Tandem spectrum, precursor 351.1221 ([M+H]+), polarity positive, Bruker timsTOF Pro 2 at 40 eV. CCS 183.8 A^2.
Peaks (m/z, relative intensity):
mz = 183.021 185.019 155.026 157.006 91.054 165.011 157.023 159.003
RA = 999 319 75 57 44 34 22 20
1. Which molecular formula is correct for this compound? C16H19ClN4O3
2. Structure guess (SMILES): COC1CN(Cc2cc(Cl)c3c(c2)OCCO3)CC1c1c[nH]nn1
